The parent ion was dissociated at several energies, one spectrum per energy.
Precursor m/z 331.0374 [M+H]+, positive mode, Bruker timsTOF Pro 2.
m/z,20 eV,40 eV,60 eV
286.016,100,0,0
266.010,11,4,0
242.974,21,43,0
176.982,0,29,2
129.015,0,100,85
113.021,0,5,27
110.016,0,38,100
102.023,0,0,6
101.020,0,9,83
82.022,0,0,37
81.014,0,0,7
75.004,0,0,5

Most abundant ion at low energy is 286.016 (C9H8F4NO3S+); at high energy it is 110.016 (C6H3FO+).
Fragments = 286.016 C9H8F4NO3S+, 242.974 C7H3F4O3S+, 110.016 C6H3FO+, 82.022 C5H3F+
Formula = C10H10F4N2O4S
Smiles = c1cc(F)c(S(=O)(=O)NC(C)C(N)=O)c(OC(F)(F)F)c1
